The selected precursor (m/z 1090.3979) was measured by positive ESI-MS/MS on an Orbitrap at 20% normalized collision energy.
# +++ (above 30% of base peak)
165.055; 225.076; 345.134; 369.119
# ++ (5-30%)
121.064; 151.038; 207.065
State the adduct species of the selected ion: [M+NH4]+
Determine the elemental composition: C48H64O27
Q: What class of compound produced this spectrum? Lipids and lipid-like molecules > Saccharolipids
Metabolite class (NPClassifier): Terpenoids / Monoterpenoids
SMILES: CC=C1C(OC2OC(CO)C(O)C(O)C2O)OC=C(C(=O)OC)C1CC(=O)OCC1OC(OCCc2ccc(OC(=O)CC3C(C(=O)OC)=COC(OC4OC(CO)C(O)C(O)C4O)C3=CC)cc2)C(O)C(O)C1O
Compound: GI-3
